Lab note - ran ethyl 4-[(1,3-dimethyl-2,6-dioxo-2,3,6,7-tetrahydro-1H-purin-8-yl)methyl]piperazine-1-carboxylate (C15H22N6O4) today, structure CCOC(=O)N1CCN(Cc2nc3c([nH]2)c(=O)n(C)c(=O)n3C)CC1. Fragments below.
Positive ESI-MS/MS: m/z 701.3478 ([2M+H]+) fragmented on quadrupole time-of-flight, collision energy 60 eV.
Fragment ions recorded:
(193.0733; 100) = C8H9N4O2+; (171.1132; 16) = C8H15N2O2+; (159.1133; 75) = C7H15N2O2+; (136.0508; 4); (113.0718; 15) = C5H9N2O+
Ion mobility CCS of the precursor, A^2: 264.7
